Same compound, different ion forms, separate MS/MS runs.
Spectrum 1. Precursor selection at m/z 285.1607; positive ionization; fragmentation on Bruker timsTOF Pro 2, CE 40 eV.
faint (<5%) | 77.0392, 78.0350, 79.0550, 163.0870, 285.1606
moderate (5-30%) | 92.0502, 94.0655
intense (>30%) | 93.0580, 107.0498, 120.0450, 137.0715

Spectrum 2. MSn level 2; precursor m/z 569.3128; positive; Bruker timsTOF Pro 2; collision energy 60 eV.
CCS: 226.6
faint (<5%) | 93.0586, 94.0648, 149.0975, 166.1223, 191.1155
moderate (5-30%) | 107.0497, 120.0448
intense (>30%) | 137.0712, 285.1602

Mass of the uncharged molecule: 284.1534 from 285.1607 as [M+H]+, 284.1528 from 569.3128 as [2M+H]+.
FORMULA	C17H20N2O2
FRAGMENTS	from the [M+H]+ precursor, 137.0715 C7H9N2O+, 120.0450 C7H6NO+, 107.0498 C7H7O+, 93.0580 C6H7N+, 92.0502 C6H6N+
SMILES	c1(O)ccc(CCC(C)NC(=O)Cc2cccnc2)cc1
